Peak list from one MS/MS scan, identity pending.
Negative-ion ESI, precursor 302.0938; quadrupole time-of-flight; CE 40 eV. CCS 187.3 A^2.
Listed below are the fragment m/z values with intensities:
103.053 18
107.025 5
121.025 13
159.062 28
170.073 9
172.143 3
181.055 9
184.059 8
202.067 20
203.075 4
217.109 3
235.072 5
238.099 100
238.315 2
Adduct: [M-H]-
Formula: C15H14FN3O3
Smiles: Cn1cc(C(=O)N2CCc3cc(F)c(C(=O)O)cc3C2)cn1
Name: 6-fluoro-2-(1-methyl-1H-pyrazole-4-carbonyl)-1,2,3,4-tetrahydroisoquinoline-7-carboxylic acid
